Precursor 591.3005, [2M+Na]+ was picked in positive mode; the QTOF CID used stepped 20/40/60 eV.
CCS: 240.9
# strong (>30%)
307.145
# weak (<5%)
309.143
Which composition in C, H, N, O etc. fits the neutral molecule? C14H24N2O2S
